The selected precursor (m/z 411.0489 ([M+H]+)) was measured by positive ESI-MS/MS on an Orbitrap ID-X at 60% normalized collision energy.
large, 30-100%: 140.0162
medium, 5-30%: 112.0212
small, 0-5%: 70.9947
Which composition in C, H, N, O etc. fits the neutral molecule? C16H19BrN4O2S. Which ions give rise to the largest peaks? 140.0162 C6H6NOS+; 112.0212 C5H6NS+. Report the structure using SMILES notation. C1C(COc2ncc(Br)cn2)CCCN1C(=O)c1sc(C)nc1C.
